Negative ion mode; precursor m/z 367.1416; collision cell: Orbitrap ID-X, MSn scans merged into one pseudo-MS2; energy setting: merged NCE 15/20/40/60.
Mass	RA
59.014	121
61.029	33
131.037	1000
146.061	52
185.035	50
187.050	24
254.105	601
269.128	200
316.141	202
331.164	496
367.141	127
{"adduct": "[M+Cl]-", "formula": "C18H24N2O4", "rdbe": "8", "groups": "amide, alcohol, methoxy, benzene ring, indole", "smiles": "COc1ccc2cc(C(=O)NCC3(OCCO)CCCC3)[nH]c2c1"}
